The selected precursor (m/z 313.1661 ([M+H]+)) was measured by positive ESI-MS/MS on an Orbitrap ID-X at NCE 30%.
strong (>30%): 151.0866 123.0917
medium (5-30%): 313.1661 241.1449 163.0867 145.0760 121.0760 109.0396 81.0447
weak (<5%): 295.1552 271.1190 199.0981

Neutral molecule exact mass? 312.1586. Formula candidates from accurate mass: C17H20N4O2 (+0.6 ppm), C12H23F3N4S (-2.3 ppm), C14H24ClF3N2 (+2.6 ppm), C14H21FN4O3 (-3.0 ppm), C15H25N2O3P (-4.7 ppm); 16 CHNOPSFCl formulas within 5 ppm. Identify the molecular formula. C17H20N4O2. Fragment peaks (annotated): 163.0867 C9H11N2O+; 151.0866 C8H11N2O+; 123.0917 C7H11N2+. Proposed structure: CC(C)n1ccc(CC(=O)N2CCC(=O)Nc3ccccc32)n1.
